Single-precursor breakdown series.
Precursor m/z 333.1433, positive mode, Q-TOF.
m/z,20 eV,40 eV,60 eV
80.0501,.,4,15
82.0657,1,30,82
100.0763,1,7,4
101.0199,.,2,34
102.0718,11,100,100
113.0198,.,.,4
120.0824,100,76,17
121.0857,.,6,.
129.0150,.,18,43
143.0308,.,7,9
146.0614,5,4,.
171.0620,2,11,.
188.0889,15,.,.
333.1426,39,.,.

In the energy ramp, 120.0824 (C5H11FNO+) starts as the base peak and 102.0718 (C5H9FN+) ends as it.
Adduct	[M+H]+
Formula	C15H19F3N2O3
Smiles	CC(COc1ccc(F)cc1F)NC(=O)N1CC(F)CC1CO
